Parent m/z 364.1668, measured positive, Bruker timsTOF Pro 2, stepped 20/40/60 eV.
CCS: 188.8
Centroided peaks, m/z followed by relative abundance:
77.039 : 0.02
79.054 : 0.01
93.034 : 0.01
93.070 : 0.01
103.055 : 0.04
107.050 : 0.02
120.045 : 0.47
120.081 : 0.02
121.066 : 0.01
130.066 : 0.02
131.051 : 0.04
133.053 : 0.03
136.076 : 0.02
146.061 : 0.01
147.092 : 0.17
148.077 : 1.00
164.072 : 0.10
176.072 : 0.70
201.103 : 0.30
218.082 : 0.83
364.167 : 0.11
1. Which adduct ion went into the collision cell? [M+H]+
2. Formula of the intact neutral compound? C21H21N3O3
3. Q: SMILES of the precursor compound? o1nc(-c2ccc(CC)cc2)nc1CCN1C(=O)C(C)Oc2ccccc21
4. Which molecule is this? 4-{2-[3-(4-ethylphenyl)-1,2,4-oxadiazol-5-yl]ethyl}-2-methyl-3,4-dihydro-2H-1,4-benzoxazin-3-one
